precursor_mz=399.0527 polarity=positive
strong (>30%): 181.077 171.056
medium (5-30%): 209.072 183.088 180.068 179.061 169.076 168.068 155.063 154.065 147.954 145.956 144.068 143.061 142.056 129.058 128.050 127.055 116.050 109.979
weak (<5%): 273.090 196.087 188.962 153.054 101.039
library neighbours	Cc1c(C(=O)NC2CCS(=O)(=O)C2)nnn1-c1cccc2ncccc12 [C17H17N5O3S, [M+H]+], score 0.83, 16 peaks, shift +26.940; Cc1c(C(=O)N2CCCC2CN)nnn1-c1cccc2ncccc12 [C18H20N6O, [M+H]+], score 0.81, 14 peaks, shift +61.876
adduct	[M+H]+
candidate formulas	C18H12Cl2N6O (+1.2 ppm), C15H14F4O6S (+1.8 ppm), C11H15ClN4O10 (-5.6 ppm), C9H15Cl2F3N6O4 (-7.5 ppm); 243 CHNOPSFCl formulas within 10 ppm
formula	C18H12Cl2N6O
name	N-(4,5-dichloropyridin-2-yl)-1-(isoquinolin-5-yl)-5-methyl-1H-1,2,3-triazole-4-carboxamide
smiles	Cc1c(C(=O)Nc2cc(Cl)c(Cl)cn2)nnn1-c1cccc2cnccc12
instrument	Bruker timsTOF Pro 2
collision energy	60 eV
ccs	206.8
